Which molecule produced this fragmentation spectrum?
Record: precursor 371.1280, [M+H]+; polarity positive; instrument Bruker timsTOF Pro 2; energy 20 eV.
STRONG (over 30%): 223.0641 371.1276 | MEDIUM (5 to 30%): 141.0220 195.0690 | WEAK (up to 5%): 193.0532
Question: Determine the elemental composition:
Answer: C19H19ClN4O2
Question: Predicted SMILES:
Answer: COc1ccccc1-c1noc(C2CCN(c3ccc(Cl)cn3)CC2)n1
